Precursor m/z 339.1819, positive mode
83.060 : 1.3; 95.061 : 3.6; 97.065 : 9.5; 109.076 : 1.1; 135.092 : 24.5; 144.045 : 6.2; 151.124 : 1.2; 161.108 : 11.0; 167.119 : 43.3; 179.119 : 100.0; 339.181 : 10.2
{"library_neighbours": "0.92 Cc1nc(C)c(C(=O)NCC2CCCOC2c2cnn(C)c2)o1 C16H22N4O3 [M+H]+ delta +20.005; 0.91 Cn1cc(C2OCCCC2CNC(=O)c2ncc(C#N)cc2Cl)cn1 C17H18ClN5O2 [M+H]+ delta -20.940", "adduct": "[M+H]+", "candidate_formulas": "C19H22N4O2 (+1.0 ppm), C14H25F3N4S (-1.7 ppm), C19H27FO2S (+9.0 ppm), C17H32Cl2O2 (-9.8 ppm); 39 CHNOPSFCl formulas within 10 ppm", "formula": "C19H22N4O2", "fragments": "179.119 C10H15N2O+, 167.119 C9H15N2O+, 135.092 C8H11N2+", "smiles": "Cc1cc(C#N)ccc1C(=O)NCC1CCCOC1c1cnn(C)c1", "instrument": "Bruker timsTOF Pro 2", "collision_energy": "20 eV", "ccs": "192.4"}
